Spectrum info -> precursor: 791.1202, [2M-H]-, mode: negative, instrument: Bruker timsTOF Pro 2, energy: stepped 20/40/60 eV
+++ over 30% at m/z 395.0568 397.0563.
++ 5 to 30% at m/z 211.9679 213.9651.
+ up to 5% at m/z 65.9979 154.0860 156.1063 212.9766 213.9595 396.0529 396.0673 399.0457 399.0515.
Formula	C18H18Cl2N2O4
Smiles	O=C(O)CCC1CCN(C(=O)c2cc(-c3c(Cl)cccc3Cl)on2)CC1
